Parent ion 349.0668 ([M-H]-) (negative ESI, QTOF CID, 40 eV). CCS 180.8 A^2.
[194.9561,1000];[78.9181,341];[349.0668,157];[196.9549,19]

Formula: C15H19BrN4O
Fragments: 194.9561 C7H4BrN2-, 78.9181 Br-
Smiles: c12cc(Br)ccc1[nH]nc2C(=O)NC1CCNCC1(C)C
